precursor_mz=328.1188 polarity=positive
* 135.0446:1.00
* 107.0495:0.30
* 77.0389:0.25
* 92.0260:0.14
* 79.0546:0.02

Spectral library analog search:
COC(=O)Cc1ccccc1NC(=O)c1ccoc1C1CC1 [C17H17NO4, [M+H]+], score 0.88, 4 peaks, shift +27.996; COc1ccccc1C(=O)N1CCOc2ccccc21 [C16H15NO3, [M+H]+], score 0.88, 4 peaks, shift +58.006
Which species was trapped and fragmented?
[M+H]+
Neutral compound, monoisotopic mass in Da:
327.1107
Q: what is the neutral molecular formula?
C18H17NO5
Q: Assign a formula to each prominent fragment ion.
135.0446 C8H7O2+; 107.0495 C7H7O+; 92.0260 C6H4O+; 77.0389 C6H5+
Indicative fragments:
135.0446 = methylenedioxybenzyl or methoxybenzoyl, 77.0389 = phenyl
Anyone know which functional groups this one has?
ester; amide; methoxy; benzene ring
Structure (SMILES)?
COC(=O)C1CN(C(=O)c2cccc(OC)c2)c2ccccc2O1
Instrument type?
Bruker timsTOF Pro 2
Collision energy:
stepped 20/40/60 eV
Collision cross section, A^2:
170.0
